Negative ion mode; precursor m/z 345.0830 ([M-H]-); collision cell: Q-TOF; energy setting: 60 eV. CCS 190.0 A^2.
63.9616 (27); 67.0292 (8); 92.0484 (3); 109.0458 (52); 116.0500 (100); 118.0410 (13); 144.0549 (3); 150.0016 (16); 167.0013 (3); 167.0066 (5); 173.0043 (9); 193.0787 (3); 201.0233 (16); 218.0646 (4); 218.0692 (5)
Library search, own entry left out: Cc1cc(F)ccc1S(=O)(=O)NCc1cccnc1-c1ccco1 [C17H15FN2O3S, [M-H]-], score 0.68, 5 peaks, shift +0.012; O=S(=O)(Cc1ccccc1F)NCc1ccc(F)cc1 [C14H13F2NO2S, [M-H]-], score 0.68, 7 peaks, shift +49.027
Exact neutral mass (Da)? 346.0900
Which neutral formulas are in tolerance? C16H15FN4O2S (+0.9 ppm), C9H20Cl2N6O4 (-5.9 ppm), C18H13F3N2O2 (-7.6 ppm), C19H17F2O2P (-9.1 ppm), C10H22N2O7S2 (+9.9 ppm); 101 CHNOPSFCl formulas within 10 ppm
Molecular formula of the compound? C16H15FN4O2S
What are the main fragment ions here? 150.0016 C7H4NOS-; 144.0549 C8H6N3-; 109.0458 C7H6F-; 67.0292 C3H3N2-; 63.9616 O2S-
Resolved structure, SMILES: O=S(=O)(Cc1ccccc1F)NCc1ccc(-n2cccn2)nc1
